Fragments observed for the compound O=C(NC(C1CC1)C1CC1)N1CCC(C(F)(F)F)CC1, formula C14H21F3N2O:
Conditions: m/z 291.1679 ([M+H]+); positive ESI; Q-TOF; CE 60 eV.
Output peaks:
Faint, up to 5% at m/z 73.0449 [C4H6F+] 91.0348 [C4H5F2+] 96.0378 109.0261 [C4H4F3+].
Moderate, 5 to 30% at m/z 65.0394 79.0548 80.0626 [C6H8+] 89.0201 [C4H3F2+] 91.0550 93.0701 [C7H9+] 95.0103 [C3H2F3+] 95.0295 95.0859 [C7H11+] 117.0513 [C6H7F2+] 118.0468 [C5H6F2N+] 138.0527 [C5H7F3N+].
Intense, over 30% at m/z 67.0548 [C5H7+] 77.0204 [C3H3F2+] 77.0390 [C6H5+] 97.0452 [C6H6F+].
